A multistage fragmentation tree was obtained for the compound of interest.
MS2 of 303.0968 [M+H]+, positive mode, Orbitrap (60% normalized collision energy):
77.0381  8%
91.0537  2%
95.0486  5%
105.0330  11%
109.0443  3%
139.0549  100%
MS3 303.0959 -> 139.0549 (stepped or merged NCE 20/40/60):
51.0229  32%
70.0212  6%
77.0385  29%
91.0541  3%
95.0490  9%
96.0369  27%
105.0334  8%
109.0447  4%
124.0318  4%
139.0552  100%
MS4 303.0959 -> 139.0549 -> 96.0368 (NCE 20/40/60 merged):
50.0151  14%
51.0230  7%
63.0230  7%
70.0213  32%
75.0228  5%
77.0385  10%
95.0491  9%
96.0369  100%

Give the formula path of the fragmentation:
C16H16FN2OS+ -(C8H8N2S)-> C8H8FO+ -(C2H3O)-> C6H5F+
FORMULA	C16H15FN2OS
SMILES	COc1ccc(CSc2nc3ccccc3n2C)cc1F
